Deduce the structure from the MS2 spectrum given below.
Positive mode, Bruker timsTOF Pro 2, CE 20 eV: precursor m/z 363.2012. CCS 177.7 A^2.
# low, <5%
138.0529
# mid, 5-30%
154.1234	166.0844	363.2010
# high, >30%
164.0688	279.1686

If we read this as [M+H]+, the neutral should be 363.2012 - 1.0073 = 362.1939 Da.
formula_candidates=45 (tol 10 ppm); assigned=C16H25F3N4O2; error=+2.7 ppm; rdbe=5
How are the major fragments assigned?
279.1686 C13H22F3N2O+, loss of C3H4N2O
166.0844 C7H11F3N+, loss of C9H15N3O2
164.0688 C7H9F3N+, loss of C9H17N3O2
154.1234 C9H16NO+, loss of C7H10F3N3O
Here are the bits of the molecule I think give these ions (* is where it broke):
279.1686 *C(NC1CCN(CC(F)(F)F)CC1)C1CCOCC1
166.0844 *C1CCN(CC(F)(F)F)CC1
164.0688 *C1CCN(CC(F)(F)F)CC1
Pretty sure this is N-[(3-methyl-1,2,4-oxadiazol-5-yl)(oxan-4-yl)methyl]-1-(2,2,2-trifluoroethyl)piperidin-4-amine, C16H25F3N4O2, SMILES Cc1noc(C(NC2CCN(CC(F)(F)F)CC2)C2CCOCC2)n1.
